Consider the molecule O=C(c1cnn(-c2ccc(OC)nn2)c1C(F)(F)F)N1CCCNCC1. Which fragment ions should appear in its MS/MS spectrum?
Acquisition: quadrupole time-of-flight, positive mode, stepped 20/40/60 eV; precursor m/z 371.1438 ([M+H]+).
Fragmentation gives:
271.0445:100(C10H6F3N4O2+) 371.1444:75(C15H18F3N6O2+) 328.1022:23(C13H13F3N5O2+) 200.0201:21 163.0118:8(C5H2F3N2O+) 351.1384:7(C15H17F2N6O2+) 109.0402:7 80.0141:4 219.0494:3(C7H6F3N4O+) 172.0261:2 243.0496:2(C9H6F3N4O+)
Collision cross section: 187.2
